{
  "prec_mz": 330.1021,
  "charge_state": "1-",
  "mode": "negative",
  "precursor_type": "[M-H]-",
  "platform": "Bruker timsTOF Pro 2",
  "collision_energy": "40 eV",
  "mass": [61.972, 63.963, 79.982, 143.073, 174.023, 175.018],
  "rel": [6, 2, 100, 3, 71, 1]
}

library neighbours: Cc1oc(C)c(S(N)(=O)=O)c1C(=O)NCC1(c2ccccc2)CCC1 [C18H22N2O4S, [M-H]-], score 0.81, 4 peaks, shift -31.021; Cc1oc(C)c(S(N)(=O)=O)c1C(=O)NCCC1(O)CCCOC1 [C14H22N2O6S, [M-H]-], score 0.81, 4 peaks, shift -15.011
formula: C14H21NO6S
fragments: 174.023 C6H8NO3S-, 143.073 C7H11O3-, 79.982 H2NO2S-, 61.972 NOS-
groups: carboxylic acid, sulfonamide, furan
smiles: Cc1cc(S(=O)(=O)NCC(C(=O)O)C2CCOCC2)c(C)o1
name: 3-(2,5-dimethylfuran-3-sulfonamido)-2-(oxan-4-yl)propanoic acid
